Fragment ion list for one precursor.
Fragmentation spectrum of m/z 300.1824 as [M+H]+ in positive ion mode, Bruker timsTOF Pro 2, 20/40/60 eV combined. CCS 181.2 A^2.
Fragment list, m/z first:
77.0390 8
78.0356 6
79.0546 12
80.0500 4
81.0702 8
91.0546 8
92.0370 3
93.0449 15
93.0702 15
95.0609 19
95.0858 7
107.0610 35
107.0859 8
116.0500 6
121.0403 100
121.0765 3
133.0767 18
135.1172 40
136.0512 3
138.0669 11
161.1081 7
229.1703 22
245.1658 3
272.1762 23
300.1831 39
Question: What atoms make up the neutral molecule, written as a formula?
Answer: C16H21N5O
Question: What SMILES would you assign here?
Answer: O=C(NC1CCCCC12CCCC2)c1ccc2nnnn2c1
Question: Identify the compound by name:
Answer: N-{spiro[4.5]decan-6-yl}-[1,2,3,4]tetrazolo[1,5-a]pyridine-6-carboxamide
